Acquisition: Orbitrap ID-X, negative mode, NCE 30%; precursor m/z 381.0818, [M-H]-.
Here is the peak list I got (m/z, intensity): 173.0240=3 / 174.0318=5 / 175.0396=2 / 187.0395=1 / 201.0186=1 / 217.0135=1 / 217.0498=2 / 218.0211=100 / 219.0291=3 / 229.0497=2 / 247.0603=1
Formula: C17H18O10
Groups: carboxylic acid, phenol, alcohol, glycoside, benzene ring
Smiles: O=C(O)c1cc(O)c2cccc(O)c2c1OC1OC(CO)C(O)C(O)C1O
